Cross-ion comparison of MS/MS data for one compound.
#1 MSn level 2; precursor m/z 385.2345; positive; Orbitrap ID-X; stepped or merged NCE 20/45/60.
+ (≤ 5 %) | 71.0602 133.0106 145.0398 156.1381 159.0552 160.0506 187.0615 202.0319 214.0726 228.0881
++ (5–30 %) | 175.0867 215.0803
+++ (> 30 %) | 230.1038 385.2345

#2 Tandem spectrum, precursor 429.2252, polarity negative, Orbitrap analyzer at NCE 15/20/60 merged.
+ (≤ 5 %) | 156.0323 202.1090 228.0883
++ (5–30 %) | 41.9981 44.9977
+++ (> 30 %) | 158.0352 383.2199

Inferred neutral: 384.2272 from 385.2345 as [M+H]+, 384.2270 from 429.2252 as [M+HCOO]-
formula: C20H28N6O2
fragments: from the [M+H]+ precursor, 230.1038 C11H12N5O+, 214.0726 C10H8N5O+, 187.0615 C9H7N4O+, 175.0867 C10H11N2O+, 156.1381 C9H18NO+
smiles: n1c(N(C)C)ncn1-c1cccc(NC(=O)N2CCC(C3CCOCC3)C2)c1
